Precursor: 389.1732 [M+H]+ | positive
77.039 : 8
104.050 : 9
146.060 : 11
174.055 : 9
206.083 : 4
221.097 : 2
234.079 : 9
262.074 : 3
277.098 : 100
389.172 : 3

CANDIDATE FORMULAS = C17H29Cl2F3N2 (-0.2 ppm), C21H20N6O2 (+3.0 ppm), C16H20F4N6O (+6.3 ppm), C22H25FO5 (-6.9 ppm); 111 CHNOPSFCl formulas within 10 ppm
FORMULA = C21H20N6O2
GROUPS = amide, methoxy, benzene ring, pyrazole
NAME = 3-(4-methoxyphenyl)-N-methyl-1-phenyl-N-[(4H-1,2,4-triazol-3-yl)methyl]-1H-pyrazole-4-carboxamide
SMILES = COc1ccc(-c2nn(-c3ccccc3)cc2C(=O)N(C)Cc2nnc[nH]2)cc1
INSTRUMENT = Bruker timsTOF Pro 2
COLLISION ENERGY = 20/40/60 eV combined
CCS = 199.8
